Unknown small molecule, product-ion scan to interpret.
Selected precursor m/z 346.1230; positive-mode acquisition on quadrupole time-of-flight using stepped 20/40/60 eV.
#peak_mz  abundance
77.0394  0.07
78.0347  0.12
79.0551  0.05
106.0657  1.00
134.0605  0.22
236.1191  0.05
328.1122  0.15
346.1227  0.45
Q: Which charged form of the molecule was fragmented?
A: [M+H]+
Q: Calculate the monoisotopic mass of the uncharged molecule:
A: 345.1147
Q: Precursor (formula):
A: C17H20N3O3S+
Q: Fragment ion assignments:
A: 328.1122 C17H18N3O2S+, 236.1191 C15H14N3+, 134.0605 C8H8NO+, 106.0657 C7H8N+, 79.0551 C6H7+, 78.0347 C5H4N+, 77.0394 C6H5+
Q: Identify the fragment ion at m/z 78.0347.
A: C5H4N+
Q: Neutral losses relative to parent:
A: H2O (water) to 328.1122
Q: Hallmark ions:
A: 77.0394 = phenyl
Q: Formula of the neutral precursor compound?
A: C17H19N3O3S
Q: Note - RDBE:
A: 10
Q: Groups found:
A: amide, aniline nitrogen, sulfonamide, benzene ring, pyridine
Q: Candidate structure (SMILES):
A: CCc1cccnc1C(=O)Nc1cccc(N2CCCS2(=O)=O)c1
Q: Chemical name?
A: N-[3-(1,1-dioxo-1lambda6,2-thiazolidin-2-yl)phenyl]-3-ethylpyridine-2-carboxamide
